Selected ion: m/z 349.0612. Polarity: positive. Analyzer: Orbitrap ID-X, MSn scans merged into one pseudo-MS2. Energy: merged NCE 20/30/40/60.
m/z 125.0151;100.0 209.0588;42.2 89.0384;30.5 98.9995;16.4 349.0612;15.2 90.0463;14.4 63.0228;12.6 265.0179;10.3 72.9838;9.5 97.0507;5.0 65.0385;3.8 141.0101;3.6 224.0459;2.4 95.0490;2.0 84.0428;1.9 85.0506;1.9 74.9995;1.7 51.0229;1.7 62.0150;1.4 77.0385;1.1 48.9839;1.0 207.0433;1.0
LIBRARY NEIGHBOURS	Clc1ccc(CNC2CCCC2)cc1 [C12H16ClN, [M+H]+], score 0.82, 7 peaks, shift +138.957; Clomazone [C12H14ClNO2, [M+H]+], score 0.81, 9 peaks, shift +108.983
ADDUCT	[M+H]+
CANDIDATE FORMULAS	C15H14ClN4O2P (-1.1 ppm), C16H14Cl2N4O (-1.6 ppm), C10H11F2N6O4P (-2.4 ppm), C11H16ClF3N2O3S (+4.9 ppm), C17H8F4N2O2 (+5.0 ppm); 67 CHNOPSFCl formulas within 5 ppm
FORMULA	C16H14Cl2N4O
PRECURSOR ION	C16H15Cl2N4O+
FRAGMENTS	265.0179 C14H11Cl2O+; 209.0588 C9H10ClN4+; 141.0101 C7H6ClO+; 125.0151 C7H6Cl+; 98.9995 C5H4Cl+; 97.0507 C3H5N4+; 90.0463 C7H6+; 89.0384 C7H5+
DIAGNOSTIC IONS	125.0151 = chlorobenzyl
NAME	N-{5-chloro-2-[(2-chlorobenzyl)oxy]benzyl}-1H-1,2,4-triazol-3-amine
SMILES	Clc1ccc(OCc2ccccc2Cl)c(CNc2ncn[nH]2)c1
